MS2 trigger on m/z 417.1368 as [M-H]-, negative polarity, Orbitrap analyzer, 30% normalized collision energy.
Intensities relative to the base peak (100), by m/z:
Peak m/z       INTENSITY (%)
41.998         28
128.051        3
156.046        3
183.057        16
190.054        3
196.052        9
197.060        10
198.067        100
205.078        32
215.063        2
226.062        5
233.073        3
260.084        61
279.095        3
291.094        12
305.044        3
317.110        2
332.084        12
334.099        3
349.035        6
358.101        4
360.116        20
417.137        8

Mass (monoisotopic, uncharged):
418.1441
Any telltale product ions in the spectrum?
41.998 = cyanate
MolecularFormula:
C23H19FN4O3
What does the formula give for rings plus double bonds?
16
What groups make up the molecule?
amide, lactam, benzene ring, aryl fluoride, alkyne
Give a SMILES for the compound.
C#CCNC(=O)c1cccc(-c2noc(C3CC(=O)N(C)C3c3ccc(F)cc3)n2)c1
